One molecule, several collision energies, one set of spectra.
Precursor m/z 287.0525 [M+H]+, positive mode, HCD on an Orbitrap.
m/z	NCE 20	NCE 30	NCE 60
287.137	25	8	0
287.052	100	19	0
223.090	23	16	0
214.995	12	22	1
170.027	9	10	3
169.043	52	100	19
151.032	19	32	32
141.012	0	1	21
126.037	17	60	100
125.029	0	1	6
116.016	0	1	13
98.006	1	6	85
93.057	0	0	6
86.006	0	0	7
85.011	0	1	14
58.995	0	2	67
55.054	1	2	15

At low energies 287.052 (C11H15N2O3S2+) dominates the spectrum; 126.037 (C6H8NS+) does so at high energies.
Q: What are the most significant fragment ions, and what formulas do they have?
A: 214.995 C7H7N2O2S2+; 169.043 C7H9N2OS+; 151.032 C7H7N2S+; 141.012 C5H5N2OS+; 126.037 C6H8NS+; 116.016 C4H6NOS+; 98.006 C4H4NS+; 85.011 C4H5S+
Q: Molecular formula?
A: C11H14N2O3S2
Q: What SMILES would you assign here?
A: O=C(NS(=O)(=O)C1CCC1)c1cnc(C2CC2)s1
